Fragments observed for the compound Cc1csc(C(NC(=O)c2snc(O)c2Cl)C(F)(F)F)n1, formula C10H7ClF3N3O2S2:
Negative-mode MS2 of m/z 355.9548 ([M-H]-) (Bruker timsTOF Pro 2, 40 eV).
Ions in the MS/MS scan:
HIGH, above 30% of base peak:
315.941 [C10H4ClFN3O2S2-] / 208.970 / 335.947 [C10H5ClF2N3O2S2-] / 200.994 [C7H3F2N2OS-] / 90.940 / 158.942 [C4ClN2OS-] / 299.972 [C10H4F2N3O2S2-] / 160.004 [C6H4F2NS-] / 209.954 / 132.940 / 273.944
MID, 5-30%:
280.973 [C10H4FN3O2S2-] / 133.946 [C3HClNOS-] / 180.989 / 139.997 [C6H3FNS-] / 279.965 [C10H3FN3O2S2-] / 228.971 / 104.944 [C2ClNS-] / 70.995 / 231.965 [C9H2N3OS2-]
